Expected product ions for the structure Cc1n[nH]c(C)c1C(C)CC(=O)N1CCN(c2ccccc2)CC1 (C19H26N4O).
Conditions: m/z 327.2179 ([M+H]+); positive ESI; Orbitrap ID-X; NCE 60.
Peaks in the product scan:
n,mz,rel. int.,annotation
1,42.034,2,C2H4N+
2,56.049,2,C3H6N+
3,82.065,3,C5H8N+
4,105.069,6,C8H9+
5,118.065,2,C8H8N+
6,120.080,23,C8H10N+
7,123.091,100,C7H11N2+
8,124.050,2,
9,152.081,8,
10,163.123,13,C10H15N2+
